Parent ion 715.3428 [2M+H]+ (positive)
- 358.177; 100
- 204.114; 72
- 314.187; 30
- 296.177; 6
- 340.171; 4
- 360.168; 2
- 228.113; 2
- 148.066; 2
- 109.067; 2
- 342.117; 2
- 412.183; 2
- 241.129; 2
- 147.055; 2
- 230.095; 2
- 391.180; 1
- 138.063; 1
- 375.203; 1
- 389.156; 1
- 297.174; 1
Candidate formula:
C19H23N3O4
Which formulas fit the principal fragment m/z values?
358.177 C19H24N3O4+, 314.187 C18H24N3O2+, 296.177 C18H22N3O+, 204.114 C11H14N3O+
What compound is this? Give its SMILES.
CCN(Cc1nc2ccccc2c(=O)[nH]1)C(=O)C(C(=O)O)C1CCCC1
Instrument:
Bruker timsTOF Pro 2
Collision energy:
20/40/60 eV combined
CCS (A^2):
252.6
